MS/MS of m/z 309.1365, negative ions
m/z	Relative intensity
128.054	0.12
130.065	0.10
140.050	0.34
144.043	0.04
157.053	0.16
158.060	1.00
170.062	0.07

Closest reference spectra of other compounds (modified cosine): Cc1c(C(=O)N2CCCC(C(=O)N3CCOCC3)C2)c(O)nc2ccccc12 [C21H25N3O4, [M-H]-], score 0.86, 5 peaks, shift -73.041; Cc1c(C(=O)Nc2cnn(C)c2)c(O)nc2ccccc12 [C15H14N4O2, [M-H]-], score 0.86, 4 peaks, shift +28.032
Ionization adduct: [M-H]-
Determine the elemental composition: C17H18N4O2
Give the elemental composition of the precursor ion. C17H17N4O2-
Major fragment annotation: 158.060 C10H8NO-, 140.050 C10H6N-, 130.065 C9H8N-
Functional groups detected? amide; benzene ring; pyridine; imidazole
Can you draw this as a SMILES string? Cc1c(C(=O)NCC(C)c2ncc[nH]2)c(O)nc2ccccc12
Which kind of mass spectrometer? Bruker timsTOF Pro 2
Which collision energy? 60 eV
CCS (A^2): 173.2
